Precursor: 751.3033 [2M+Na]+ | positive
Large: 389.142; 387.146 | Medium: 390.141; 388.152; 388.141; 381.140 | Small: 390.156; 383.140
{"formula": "C19H25ClN2O3", "instrument": "Bruker timsTOF Pro 2", "collision_energy": "60 eV", "ccs": "268.5"}
